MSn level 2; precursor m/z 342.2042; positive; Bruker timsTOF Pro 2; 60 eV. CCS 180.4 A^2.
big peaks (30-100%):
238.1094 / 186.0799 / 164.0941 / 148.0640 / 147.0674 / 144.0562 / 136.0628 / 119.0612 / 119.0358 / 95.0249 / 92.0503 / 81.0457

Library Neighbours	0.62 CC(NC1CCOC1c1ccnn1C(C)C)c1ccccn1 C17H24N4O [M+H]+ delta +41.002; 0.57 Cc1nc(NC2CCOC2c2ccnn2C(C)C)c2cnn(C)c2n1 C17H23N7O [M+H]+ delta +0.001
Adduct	[M+H]+
Formula	C17H23N7O
Precursor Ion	C17H24N7O+
Smiles	CCn1cnc2c(NC3CCOC3c3ccnn3C(C)C)ncnc21
